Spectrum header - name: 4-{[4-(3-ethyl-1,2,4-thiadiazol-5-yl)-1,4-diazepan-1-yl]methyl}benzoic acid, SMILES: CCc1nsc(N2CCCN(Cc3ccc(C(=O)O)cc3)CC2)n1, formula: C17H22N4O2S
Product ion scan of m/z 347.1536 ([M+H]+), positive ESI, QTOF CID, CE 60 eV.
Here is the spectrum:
strong (>30%): 107.050 135.045
medium (5-30%): 77.040
weak (<5%): 79.056 137.006 142.044
Ion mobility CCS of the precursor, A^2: 179.5
